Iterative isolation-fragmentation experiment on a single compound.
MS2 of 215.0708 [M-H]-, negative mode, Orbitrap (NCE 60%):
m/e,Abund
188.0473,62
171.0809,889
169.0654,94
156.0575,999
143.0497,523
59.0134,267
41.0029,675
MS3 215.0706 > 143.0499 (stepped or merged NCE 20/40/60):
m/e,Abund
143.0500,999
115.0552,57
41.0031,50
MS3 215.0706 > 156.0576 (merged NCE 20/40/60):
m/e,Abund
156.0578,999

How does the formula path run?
C13H11O3- -(C3H4O2)-> C10H7O-
C13H11O3- -(C2H3O2)-> C11H8O-
Formula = C13H12O3
Smiles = O=C(O)CCc1ccc2ccccc2c1O
